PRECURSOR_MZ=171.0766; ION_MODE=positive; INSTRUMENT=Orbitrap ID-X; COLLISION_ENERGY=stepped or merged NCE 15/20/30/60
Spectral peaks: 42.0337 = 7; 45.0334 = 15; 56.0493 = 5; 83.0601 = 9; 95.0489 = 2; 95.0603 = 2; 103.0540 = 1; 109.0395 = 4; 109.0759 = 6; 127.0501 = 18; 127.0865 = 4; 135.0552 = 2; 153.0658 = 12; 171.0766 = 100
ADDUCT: [M+H]+
NEUTRAL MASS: 170.0691
PRECURSOR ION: C7H11N2O3+
FORMULA: C7H10N2O3
GROUPS: carboxylic acid, alcohol, pyrazole
SMILES: Cc1nn(CCO)cc1C(=O)O
